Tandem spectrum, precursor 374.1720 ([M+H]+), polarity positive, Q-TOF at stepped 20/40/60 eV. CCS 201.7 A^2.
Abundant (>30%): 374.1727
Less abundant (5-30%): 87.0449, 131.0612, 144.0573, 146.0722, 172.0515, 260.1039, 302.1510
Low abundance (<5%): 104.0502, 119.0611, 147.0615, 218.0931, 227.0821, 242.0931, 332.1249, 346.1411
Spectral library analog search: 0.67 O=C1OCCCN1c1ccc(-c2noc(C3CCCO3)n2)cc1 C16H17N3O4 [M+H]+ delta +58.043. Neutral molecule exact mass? 373.1638. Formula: C19H23N3O5. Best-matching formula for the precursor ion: C19H24N3O5+. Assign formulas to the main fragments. 302.1510 C16H20N3O3+, 260.1039 C13H14N3O3+, 227.0821 C13H11N2O2+, 218.0931 C11H12N3O2+, 172.0515 C9H6N3O+, 146.0722 C8H8N3+, 144.0573 C8H6N3+, 87.0449 C4H7O2+. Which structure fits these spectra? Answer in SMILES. CC(C)OC1(c2nc(-c3ccc(N4CCCOC4=O)cc3)no2)CCOC1. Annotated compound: 3-(4-{5-[3-(propan-2-yloxy)oxolan-3-yl]-1,2,4-oxadiazol-3-yl}phenyl)-1,3-oxazinan-2-one.
